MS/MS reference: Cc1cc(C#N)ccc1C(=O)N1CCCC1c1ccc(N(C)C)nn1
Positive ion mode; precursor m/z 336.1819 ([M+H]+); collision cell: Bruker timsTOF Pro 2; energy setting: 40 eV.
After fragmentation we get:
(106.0654 4) C7H8N+; (116.0499 5) C8H6N+; (118.0529 3) C7H6N2+; (131.0607 5) C8H7N2+; (133.0765 16) C8H9N2+; (144.0449 12) C9H6NO+;
(160.0871 3) C9H10N3+; (161.0954 21); (163.1101 2); (174.1032 8) C10H12N3+; (176.1190 100) C10H14N3+
Ion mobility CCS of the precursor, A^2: 186.3
